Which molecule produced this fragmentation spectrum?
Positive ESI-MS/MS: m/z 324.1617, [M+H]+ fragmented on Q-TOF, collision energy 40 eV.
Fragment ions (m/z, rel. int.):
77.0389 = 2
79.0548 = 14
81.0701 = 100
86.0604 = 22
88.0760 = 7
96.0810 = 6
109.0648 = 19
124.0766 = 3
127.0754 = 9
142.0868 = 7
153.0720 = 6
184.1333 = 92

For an [M+H]+ ion, the uncharged species has mass 324.1617 - 1.0073 = 323.1544 Da.
Taking C17H22FNO4 from the 30 candidates at 10 ppm (+3.5 ppm error, RDBE 7).
Can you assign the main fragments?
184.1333 C10H18NO2+, loss of C7H5FO2
153.0720 C9H10FO+, loss of C8H13NO3
142.0868 C7H12NO2+, loss of C10H11FO2
127.0754 C7H11O2+, loss of C10H12FNO2
109.0648 C7H9O+, loss of C10H14FNO3
96.0810 C6H10N+, loss of C11H13FO4
88.0760 C4H10NO+, loss of C13H13FO3
86.0604 C4H8NO+, loss of C13H15FO3
81.0701 C6H9+, loss of C11H14FNO4
Give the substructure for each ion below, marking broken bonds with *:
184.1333 *OC(C)(C)C(=O)NC1CCC(*)CC1
153.0720 *C(C)(C)Oc1ccc(F)cc1
142.0868 *NC1CCC(C(=O)O)CC1
127.0754 *C1CCC(C(=O)O)CC1
Structure: CC(C)(Oc1ccc(F)cc1)C(=O)NC1CCC(C(=O)O)CC1 (C17H22FNO4).
